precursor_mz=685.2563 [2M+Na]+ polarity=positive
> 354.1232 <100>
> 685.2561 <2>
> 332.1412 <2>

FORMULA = C17H18FN3O3
PRECURSOR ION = C34H36F2N6NaO6+
INSTRUMENT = Bruker timsTOF Pro 2
COLLISION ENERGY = 20 eV
CCS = 248.1
